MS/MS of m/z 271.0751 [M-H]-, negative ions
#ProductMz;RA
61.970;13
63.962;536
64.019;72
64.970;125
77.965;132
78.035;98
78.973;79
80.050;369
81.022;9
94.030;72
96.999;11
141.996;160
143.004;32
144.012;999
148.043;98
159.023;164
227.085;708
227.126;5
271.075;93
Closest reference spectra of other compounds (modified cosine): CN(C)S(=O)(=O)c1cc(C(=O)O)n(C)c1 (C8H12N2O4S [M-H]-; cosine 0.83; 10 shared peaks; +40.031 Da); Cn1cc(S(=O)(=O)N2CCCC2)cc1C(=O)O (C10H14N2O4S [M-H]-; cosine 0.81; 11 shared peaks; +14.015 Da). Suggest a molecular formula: C11H16N2O4S. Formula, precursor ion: C11H15N2O4S-. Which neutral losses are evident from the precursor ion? CO2 (carbon dioxide) to 227.085. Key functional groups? carboxylic acid; sulfonamide; piperidine. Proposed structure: Cn1cc(S(=O)(=O)N2CCCCC2)cc1C(=O)O. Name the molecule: 1-methyl-4-(piperidine-1-sulfonyl)-1H-pyrrole-2-carboxylic acid. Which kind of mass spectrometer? Orbitrap ID-X, MSn scans merged into one pseudo-MS2. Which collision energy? stepped or merged NCE 20/30/40/60.
